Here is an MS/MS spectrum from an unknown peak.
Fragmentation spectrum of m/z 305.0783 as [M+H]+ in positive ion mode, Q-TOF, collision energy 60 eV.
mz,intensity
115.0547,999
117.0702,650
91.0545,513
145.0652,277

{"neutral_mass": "304.0704", "precursor_ion": "C15H17N2OS2+", "fragments": "145.0652 C10H9O+; 117.0702 C9H9+; 115.0547 C9H7+; 91.0545 C7H7+", "diagnostic_ions": "91.0545 = benzyl/tropylium", "formula": "C15H16N2OS2", "rdbe": "9", "groups": "amide; thioether; benzene ring; thiazole", "smiles": "CSc1sc(NC(=O)c2ccc3c(c2)CCC3)nc1C"}
